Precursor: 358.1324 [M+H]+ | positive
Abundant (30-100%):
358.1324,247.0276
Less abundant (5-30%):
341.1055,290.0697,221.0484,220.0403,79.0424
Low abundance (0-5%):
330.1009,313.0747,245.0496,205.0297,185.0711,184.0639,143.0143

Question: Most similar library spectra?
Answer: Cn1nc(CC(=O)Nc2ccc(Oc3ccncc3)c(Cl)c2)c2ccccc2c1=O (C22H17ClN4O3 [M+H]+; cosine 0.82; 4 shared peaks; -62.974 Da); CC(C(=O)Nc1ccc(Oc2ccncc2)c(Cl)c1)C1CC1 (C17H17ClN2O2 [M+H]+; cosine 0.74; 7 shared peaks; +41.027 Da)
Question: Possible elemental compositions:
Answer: C10H22ClFN7O2P (+1.7 ppm), C19H20ClN3O2 (+2.0 ppm), C14H26ClFNO4P (-5.8 ppm); 72 CHNOPSFCl formulas within 10 ppm
Question: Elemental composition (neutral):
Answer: C19H20ClN3O2
Question: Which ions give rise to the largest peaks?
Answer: 341.1055 C19H18ClN2O2+; 290.0697 C14H13ClN3O2+; 247.0276 C12H8ClN2O2+; 221.0484 C11H10ClN2O+; 79.0424 C5H5N+
Question: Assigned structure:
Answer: NC1(C(=O)Nc2ccc(Oc3ccncc3)c(Cl)c2)CC2(CCC2)C1
Question: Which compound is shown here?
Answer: 2-amino-N-[3-chloro-4-(pyridin-4-yloxy)phenyl]spiro[3.3]heptane-2-carboxamide
Question: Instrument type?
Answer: Bruker timsTOF Pro 2
Question: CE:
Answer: stepped 20/40/60 eV
Question: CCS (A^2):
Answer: 199.2
